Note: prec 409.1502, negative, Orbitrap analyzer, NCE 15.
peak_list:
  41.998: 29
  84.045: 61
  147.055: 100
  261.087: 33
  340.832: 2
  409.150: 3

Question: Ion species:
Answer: [M-H]-
Question: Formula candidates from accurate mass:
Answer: C19H24F2N4O2S (-3.2 ppm), C21H22N4O5 (-3.8 ppm), C13H24ClFN8O4 (-4.5 ppm), C20H28FN2O2PS (-4.5 ppm); 78 CHNOPSFCl formulas within 5 ppm
Question: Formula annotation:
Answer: C21H22N4O5
Question: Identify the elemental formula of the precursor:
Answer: C21H21N4O5-
Question: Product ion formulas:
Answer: 261.087 C13H13N2O4-, 147.055 C8H7N2O-, 84.045 C4H6NO-, 41.998 CNO-
Question: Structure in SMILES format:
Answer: O=C(CCCNC(=O)N1CC(=O)Nc2ccccc21)NCc1ccc2c(c1)OCO2
Question: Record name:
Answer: N-{4-[(1,3-benzodioxol-5-ylmethyl)amino]-4-oxobutyl}-3-hydroxyquinoxaline-1(2H)-carboxamide
